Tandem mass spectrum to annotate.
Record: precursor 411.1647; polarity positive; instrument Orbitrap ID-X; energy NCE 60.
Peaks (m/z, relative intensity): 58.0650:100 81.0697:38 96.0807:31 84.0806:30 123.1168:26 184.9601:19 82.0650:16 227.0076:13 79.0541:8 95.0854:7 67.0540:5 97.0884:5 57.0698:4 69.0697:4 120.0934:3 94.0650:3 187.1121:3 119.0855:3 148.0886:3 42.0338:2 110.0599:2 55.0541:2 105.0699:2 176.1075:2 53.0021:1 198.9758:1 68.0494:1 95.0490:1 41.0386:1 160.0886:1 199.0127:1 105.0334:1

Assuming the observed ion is [M+H]+, M is 411.1647 - 1.0073 = 410.1574 Da.
Allowing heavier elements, C20H31BrN2O2 fits at +1.3 ppm (RDBE 6).
Sub-formulas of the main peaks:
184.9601 C7H6BrO+, loss of C13H26N2O
123.1168 C9H15+, loss of C11H17BrN2O2
96.0807 C6H10N+, loss of C14H22BrNO2
84.0806 C5H10N+, loss of C15H22BrNO2; tetrahydropyridinium (piperidine type)
82.0650 C5H8N+, loss of C15H24BrNO2
81.0697 C6H9+, loss of C14H23BrN2O2
58.0650 C3H8N+, loss of C17H24BrNO2
The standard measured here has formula C20H31BrN2O2 and structure CC(C)c1ccc(OCC(=O)NC2CC(C)(C)NC(C)(C)C2)c(Br)c1.
